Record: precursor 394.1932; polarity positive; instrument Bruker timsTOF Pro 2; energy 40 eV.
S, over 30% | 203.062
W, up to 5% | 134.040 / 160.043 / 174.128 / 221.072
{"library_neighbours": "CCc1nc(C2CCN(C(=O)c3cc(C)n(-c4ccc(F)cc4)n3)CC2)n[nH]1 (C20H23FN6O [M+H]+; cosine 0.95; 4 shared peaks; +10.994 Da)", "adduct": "[M+H]+", "candidate_formulas": "C23H24FN3O2 (+1.7 ppm), C21H29FNO3P (-2.5 ppm), C19H20FN9 (+8.5 ppm); 82 CHNOPSFCl formulas within 10 ppm", "formula": "C23H24FN3O2", "smiles": "C1(CO)CN(C(=O)c2cc(C)n(-c3ccc(F)cc3)n2)CCC1c1ccccc1", "name": "[(3R,4R)-1-[1-(4-fluorophenyl)-5-methyl-1H-pyrazole-3-carbonyl]-4-phenylpiperidin-3-yl]methanol"}
